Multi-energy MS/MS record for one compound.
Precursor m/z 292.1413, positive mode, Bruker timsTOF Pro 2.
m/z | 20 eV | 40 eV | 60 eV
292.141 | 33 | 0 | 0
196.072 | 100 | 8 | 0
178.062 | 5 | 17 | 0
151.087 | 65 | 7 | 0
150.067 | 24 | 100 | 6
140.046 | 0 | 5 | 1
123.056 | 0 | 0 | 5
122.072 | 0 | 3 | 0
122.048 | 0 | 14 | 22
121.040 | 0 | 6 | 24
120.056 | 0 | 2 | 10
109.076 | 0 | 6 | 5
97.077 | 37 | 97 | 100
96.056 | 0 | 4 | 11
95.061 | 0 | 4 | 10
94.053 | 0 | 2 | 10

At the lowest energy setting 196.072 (C8H10N3O3+) is the base peak; at the highest, 97.077 (C5H9N2+) is.
Q: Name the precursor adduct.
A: [M+H]+
Q: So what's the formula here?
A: C13H17N5O3
Q: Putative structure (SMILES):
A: c1(NC(=O)CCn2nc(C)cc2C)cnn(CC(=O)O)c1
Q: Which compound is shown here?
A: 2-{4-[3-(3,5-dimethyl-1H-pyrazol-1-yl)propanamido]-1H-pyrazol-1-yl}acetic acid
